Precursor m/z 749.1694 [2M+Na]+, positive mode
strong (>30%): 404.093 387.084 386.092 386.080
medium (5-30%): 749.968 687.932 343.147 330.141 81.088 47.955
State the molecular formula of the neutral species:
C18H19Cl2N3O
Instrument:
Bruker timsTOF Pro 2
CE:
60 eV
CCS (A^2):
273.6
